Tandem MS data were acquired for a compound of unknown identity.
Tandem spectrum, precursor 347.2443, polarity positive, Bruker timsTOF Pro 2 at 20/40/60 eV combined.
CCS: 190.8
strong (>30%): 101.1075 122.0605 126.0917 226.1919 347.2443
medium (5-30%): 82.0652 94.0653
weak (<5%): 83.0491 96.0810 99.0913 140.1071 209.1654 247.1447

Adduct [M+H]+ -> M = 347.2443 - 1.0073 = 346.2370 Da
Searched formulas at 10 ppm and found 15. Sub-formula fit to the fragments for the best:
C19H30N4O2 +0.4 ppm, 100%
C12H30N10S -1.6 ppm, 100%
C14H31ClN8 +2.9 ppm, 100%
C12H27FN10O +4.9 ppm, 100%
C15H26N10 +8.2 ppm, 100%
Tie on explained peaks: C19H30N4O2 vs C15H26N10. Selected C19H30N4O2 at +0.4 ppm, RDBE 7.
Explaining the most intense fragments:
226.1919 C12H24N3O+, loss of C7H7NO
126.0917 C7H12NO+, loss of C12H19N3O
122.0605 C7H8NO+, loss of C12H23N3O
101.1075 C5H13N2+, loss of C14H18N2O2
94.0653 C6H8N+, loss of C13H23N3O2
Fragment-to-structure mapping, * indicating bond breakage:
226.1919 *N1CCC(CC(=O)N2CCN(C)CC2)CC1
126.0917 *C(=O)CC1CCN(*)CC1
122.0605 *Cc1nc(C)ccc1O
101.1075 *N1CCN(C)CC1
It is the C19H30N4O2 compound drawn as Cc1ccc(O)c(CN2CCC(CC(=O)N3CCN(C)CC3)CC2)n1.
